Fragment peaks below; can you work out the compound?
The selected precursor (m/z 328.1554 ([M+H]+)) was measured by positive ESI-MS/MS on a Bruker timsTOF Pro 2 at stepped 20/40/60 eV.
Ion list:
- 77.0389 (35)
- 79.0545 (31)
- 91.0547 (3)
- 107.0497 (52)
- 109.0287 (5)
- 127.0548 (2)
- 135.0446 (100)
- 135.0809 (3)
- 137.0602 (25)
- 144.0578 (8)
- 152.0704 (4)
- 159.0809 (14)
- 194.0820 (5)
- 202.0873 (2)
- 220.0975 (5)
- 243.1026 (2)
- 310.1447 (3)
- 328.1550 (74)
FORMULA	C19H21NO4
SMILES	c1cc(C(=O)N2CC(O)CC2c2cccc(OC)c2)c(C2CC2)o1
